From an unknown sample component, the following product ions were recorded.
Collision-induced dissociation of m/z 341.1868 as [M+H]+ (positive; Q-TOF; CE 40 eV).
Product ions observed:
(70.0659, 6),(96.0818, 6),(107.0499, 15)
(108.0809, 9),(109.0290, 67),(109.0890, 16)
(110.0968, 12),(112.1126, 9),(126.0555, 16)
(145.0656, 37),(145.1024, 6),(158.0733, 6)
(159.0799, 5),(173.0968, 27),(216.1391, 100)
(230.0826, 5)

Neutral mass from [M+H]+: 341.1868 - 1.0073 = 340.1795 Da.
Note: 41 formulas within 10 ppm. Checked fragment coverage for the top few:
C17H25FN2O4 -0.9 ppm, 98%
C20H24N2O3 +2.4 ppm, 100%
C15H25ClN6O +5.0 ppm, 100%
C14H25N6O2P +5.5 ppm, 100%
Parsimony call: C20H24N2O3 (+2.4 ppm, RDBE 10) beats C15H25ClN6O, which covers the fragments equally but needs more heteroatom kinds.
Product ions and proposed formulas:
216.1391 C14H18NO+, loss of C6H7NO2
173.0968 C12H13O+, loss of C8H12N2O2
145.0656 C10H9O+, loss of C10H16N2O2
126.0555 C6H8NO2+, loss of C14H17NO
109.0290 C6H5O2+, loss of C14H20N2O
Interpreted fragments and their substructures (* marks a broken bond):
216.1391 *C1CC2(CCN(C)CC2)Oc2ccccc21
126.0555 *NC(=O)c1ccc(C)o1
109.0290 *C(=O)c1ccc(C)o1
Spectrum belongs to 5-methyl-N-{1'-methyl-3,4-dihydrospiro[1-benzopyran-2,4'-piperidin]-4-yl}furan-2-carboxamide (C20H24N2O3); structure given as Cc1ccc(C(=O)NC2CC3(CCN(C)CC3)Oc3ccccc32)o1.
Stereo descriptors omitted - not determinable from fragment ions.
